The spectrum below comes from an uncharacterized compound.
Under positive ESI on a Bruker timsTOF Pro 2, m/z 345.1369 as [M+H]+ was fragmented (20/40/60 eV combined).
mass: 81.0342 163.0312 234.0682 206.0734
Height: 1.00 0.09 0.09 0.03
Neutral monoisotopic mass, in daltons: 344.1285
Precursor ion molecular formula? C17H18FN4O3+
Which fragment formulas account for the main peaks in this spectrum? 234.0682 C11H9FN3O2+, 163.0312 C8H4FN2O+
Assignment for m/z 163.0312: C8H4FN2O+
Neutral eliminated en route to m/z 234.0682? C6H9NO
Neutral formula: C17H17FN4O3
Rings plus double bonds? 11
Detected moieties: urea; benzene ring; furan; aryl fluoride
Enter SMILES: Fc1ccc(-c2noc(C(C)NC(=O)N(C)Cc3ccco3)n2)cc1
